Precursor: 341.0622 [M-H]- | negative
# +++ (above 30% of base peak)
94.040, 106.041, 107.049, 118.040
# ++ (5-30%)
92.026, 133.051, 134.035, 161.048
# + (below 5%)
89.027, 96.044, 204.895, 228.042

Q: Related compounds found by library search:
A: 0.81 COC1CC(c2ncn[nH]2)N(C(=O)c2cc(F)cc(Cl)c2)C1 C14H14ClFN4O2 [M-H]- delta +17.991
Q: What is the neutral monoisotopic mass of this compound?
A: 342.0695
Q: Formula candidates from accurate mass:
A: C14H13ClF2N4O2 (-0.1 ppm), C10H20ClN4O3PS (+3.7 ppm), C14H18N2O4S2 (-3.9 ppm), C8H15ClF4N4O4 (-6.8 ppm), C17H17F3S2 (-8.5 ppm); 114 CHNOPSFCl formulas within 10 ppm
Q: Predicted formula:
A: C14H13ClF2N4O2
Q: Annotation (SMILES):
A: COC1CC(c2ncn[nH]2)N(C(=O)c2cc(F)c(F)cc2Cl)C1
Q: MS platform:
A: Bruker timsTOF Pro 2
Q: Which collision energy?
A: 60 eV
Q: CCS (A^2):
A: 170.0
